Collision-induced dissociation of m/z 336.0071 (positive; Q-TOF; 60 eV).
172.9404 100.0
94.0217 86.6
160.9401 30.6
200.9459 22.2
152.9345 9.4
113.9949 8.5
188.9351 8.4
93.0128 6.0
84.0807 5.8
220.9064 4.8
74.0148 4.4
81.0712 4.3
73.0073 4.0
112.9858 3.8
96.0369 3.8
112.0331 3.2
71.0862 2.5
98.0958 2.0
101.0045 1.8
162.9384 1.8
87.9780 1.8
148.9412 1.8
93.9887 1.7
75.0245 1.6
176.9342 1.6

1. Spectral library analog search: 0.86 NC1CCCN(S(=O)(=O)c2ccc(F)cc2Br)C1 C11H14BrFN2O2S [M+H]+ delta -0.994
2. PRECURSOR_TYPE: [M+H-H2O]+
3. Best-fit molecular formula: C12H17BrFNO3S
4. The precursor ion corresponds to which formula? C12H16BrFNO2S+
5. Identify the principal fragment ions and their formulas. 172.9404 C6H3BrF+, 113.9949 C5H3FS+, 94.0217 C6H3F+
6. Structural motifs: alcohol; sulfonamide; benzene ring; aryl fluoride; aryl bromide
7. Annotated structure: CCN(CC(C)(C)O)S(=O)(=O)c1ccc(F)cc1Br
